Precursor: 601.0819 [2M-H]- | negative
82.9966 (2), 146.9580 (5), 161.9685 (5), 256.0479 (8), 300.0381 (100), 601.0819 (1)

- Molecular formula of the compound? C12H15NO4S2
- What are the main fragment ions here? 300.0381 C12H14NO4S2-; 256.0479 C11H14NO2S2-; 146.9580 C4H3O2S2-
- Can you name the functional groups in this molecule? carboxylic acid; sulfonamide; piperidine; thiophene
- Give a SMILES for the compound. O=C(O)C1CC12CCN(S(=O)(=O)c1cccs1)CC2
- MS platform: Bruker timsTOF Pro 2
- CE: 20/40/60 eV combined
- Collision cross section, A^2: 216.0
